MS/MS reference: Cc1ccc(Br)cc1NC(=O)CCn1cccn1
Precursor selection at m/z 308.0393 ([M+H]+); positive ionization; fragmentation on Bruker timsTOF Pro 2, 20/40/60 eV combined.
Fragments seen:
STRONG (above 30% of base peak): m/z 107.0735 123.0557 240.0025
MEDIUM (5-30%): m/z 69.0450 106.0652 142.0660 143.0731 160.0763 168.9654 221.9916 308.0400
Ion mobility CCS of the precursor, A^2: 163.3
